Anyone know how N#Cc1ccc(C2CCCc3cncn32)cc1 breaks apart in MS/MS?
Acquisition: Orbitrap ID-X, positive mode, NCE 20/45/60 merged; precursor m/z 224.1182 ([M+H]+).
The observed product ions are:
mz | Relative | ion
54.034 | 0.093 | 
55.042 | 0.033 | 
81.045 | 0.815 | C4H5N2+
82.052 | 1.000 | C4H6N2+
95.060 | 0.054 | C5H7N2+
108.068 | 0.060 | C6H8N2+
116.050 | 0.083 | C8H6N+
129.070 | 0.022 | C10H9+
224.118 | 0.839 | C14H14N3+
